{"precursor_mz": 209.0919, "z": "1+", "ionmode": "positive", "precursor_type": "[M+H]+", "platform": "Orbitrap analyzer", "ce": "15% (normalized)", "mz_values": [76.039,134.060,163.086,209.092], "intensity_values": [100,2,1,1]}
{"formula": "C10H12N2O3", "fragments": "76.039 C2H6NO2+", "smiles": "Cc1cccc(NC(=O)NCC(=O)O)c1", "name": "2-{[(3-methylphenyl)carbamoyl]amino}acetic acid"}
